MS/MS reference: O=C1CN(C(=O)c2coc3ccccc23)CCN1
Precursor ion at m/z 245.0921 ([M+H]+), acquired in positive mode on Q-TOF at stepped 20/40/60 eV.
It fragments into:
89.0391 270 C7H5+
117.0339 38 C8H5O+
145.0288 999 C9H5O2+
188.0710 640 C11H10NO2+
217.0979 61 C12H13N2O2+
245.0926 55 C13H13N2O3+
Ion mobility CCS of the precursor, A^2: 154.1
